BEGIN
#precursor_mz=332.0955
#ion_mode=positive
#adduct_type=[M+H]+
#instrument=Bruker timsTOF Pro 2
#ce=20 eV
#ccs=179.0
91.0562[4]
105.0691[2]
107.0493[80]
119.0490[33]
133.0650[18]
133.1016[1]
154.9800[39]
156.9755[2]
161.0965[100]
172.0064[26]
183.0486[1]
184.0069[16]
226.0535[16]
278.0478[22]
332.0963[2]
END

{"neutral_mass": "331.0878", "precursor_ion": "C17H18NO4S+", "fragments": "172.0064 C6H6NO3S+; 161.0965 C11H13O+; 154.9800 C6H3O3S+; 119.0490 C8H7O+; 107.0493 C7H7O+", "formula": "C17H17NO4S", "rdbe": "10", "groups": "carboxylic acid; amide; benzene ring; thiophene", "smiles": "O=C(O)c1ccc(C(=O)NCc2ccccc2OC2CCC2)s1", "name": "5-{[(2-cyclobutoxyphenyl)methyl]carbamoyl}thiophene-2-carboxylic acid"}
